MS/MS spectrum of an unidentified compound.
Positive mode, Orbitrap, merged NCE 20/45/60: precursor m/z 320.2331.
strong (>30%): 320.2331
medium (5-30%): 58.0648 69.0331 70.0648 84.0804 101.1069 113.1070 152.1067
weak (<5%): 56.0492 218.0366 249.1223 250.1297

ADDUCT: [M+H]+
NEUTRAL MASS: 319.2260
PRECURSOR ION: C18H30N3O2+
FRAGMENTS: 113.1070 C6H13N2+, 84.0804 C5H10N+, 70.0648 C4H8N+
DIAGNOSTIC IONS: 84.0804 = tetrahydropyridinium (piperidine type)
FORMULA: C18H29N3O2
RDBE: 6
GROUPS: amide; tertiary amine; piperidine; piperazine; alkyne
SMILES: CN1CCN(CC#CCOC2CCN(C(=O)C3CC3)CC2)CC1
